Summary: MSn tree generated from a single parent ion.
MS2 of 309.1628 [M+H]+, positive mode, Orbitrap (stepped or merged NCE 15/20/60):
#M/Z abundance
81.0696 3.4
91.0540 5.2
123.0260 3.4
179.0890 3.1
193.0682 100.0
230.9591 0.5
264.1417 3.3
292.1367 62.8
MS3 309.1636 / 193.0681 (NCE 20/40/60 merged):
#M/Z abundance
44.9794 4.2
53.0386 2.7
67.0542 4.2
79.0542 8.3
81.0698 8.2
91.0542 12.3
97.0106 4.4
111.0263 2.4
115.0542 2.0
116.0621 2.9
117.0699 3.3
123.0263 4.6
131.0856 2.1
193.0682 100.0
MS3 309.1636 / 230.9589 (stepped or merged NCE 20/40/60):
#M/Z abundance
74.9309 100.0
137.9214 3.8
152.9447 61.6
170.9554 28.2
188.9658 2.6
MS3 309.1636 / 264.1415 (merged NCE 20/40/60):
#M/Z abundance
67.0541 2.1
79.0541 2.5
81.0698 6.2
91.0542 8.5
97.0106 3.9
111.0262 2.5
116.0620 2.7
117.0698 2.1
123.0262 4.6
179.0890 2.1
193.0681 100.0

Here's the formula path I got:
C16H25N2O2S+, minus C5H12N2O gives C11H13OS+
C16H25N2O2S+, minus CH3NO gives C15H22NOS+
FORMULA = C16H24N2O2S
SMILES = CC(C)N(CC(N)=O)C(=O)c1csc(C2CCCCC2)c1
